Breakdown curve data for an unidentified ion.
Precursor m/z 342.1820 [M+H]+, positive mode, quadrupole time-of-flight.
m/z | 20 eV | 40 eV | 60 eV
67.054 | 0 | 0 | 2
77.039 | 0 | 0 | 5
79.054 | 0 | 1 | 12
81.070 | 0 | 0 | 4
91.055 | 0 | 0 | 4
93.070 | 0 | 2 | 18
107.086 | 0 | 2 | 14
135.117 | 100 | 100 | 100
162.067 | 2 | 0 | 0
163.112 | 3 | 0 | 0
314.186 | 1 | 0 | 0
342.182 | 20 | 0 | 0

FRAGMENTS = 135.117 C10H15+, 107.086 C8H11+, 93.070 C7H9+, 79.054 C6H7+
FORMULA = C19H23N3O3
SMILES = O=C(OCCn1nc2ccccn2c1=O)C12CC3CC(CC(C3)C1)C2
